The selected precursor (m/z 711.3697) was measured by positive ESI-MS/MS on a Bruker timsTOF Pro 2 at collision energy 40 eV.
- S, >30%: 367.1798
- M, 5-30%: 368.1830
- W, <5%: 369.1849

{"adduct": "[2M+Na]+", "formula": "C20H25FN2O2", "precursor_ion": "C40H50F2N4NaO4+"}
